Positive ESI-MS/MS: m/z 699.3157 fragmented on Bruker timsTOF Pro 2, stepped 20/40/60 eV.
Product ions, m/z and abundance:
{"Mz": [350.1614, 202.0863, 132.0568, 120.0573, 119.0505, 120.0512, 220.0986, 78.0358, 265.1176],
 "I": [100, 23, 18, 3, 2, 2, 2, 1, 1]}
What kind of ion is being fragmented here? [2M+H]+
Elemental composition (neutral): C19H19N5O2
Double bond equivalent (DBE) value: 13
Substructures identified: amide, lactam, benzene ring, pyridine
What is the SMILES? O=C(NCc1nnc2ccccn12)c1cccc(CN2CCCC2=O)c1
Compound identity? 3-[(2-oxopyrrolidin-1-yl)methyl]-N-({[1,2,4]triazolo[4,3-a]pyridin-3-yl}methyl)benzamide
